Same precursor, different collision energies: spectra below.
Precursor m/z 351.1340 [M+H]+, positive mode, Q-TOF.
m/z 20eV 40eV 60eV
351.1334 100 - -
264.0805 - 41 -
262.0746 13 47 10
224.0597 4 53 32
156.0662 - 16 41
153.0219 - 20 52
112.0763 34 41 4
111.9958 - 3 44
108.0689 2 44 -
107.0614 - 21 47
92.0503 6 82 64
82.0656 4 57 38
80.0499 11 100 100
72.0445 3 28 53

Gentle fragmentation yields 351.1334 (C15H20ClN6O2+) as the main ion, while stronger fragmentation makes 80.0499 (C5H6N+) the main ion.
- Which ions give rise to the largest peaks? 262.0746 C13H13ClN3O+, 224.0597 C10H11ClN3O+, 153.0219 C7H6ClN2+, 111.9958 C5H3ClN+, 108.0689 C6H8N2+, 82.0656 C5H8N+, 80.0499 C5H6N+, 72.0445 C3H6NO+
- Which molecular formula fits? C15H19ClN6O2
- SMILES: c1(C(=O)N(C)C)cnc(N2CC(OC)C(c3c[nH]nn3)C2)c(Cl)c1
